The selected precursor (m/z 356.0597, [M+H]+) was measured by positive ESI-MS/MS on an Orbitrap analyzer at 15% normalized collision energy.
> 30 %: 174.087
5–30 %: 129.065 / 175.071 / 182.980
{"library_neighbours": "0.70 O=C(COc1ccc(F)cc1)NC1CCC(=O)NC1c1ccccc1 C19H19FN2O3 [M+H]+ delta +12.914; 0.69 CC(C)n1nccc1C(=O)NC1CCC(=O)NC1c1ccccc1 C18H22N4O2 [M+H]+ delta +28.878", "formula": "C14H18BrN3O3", "groups": "amide, urea, benzene ring, morpholine, aryl bromide", "smiles": "CC(NC(=O)N1CCOC(C(N)=O)C1)c1ccc(Br)cc1"}
